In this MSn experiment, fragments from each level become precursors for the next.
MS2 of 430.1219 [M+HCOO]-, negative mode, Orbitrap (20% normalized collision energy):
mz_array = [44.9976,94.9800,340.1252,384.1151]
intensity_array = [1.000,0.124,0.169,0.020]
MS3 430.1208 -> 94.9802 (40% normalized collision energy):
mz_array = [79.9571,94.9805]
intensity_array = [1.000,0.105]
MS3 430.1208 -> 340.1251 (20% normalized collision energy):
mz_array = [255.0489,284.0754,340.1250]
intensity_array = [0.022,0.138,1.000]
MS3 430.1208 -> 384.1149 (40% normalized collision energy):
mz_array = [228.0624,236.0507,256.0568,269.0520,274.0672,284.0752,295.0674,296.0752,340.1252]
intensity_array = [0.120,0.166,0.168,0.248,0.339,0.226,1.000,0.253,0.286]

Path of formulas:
C21H18F2N3O5- -(C2H2O4)-> C19H16F2N3O-
C21H18F2N3O5- -(CH2O2)-> C20H16F2N3O3-
What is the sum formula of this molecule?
C20H17F2N3O3
Top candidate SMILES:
O=C(O)c1cn(-c2ccc(F)cc2)c2cc(N3CCNCC3)c(F)cc2c1=O
Molecule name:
Sarafloxacin
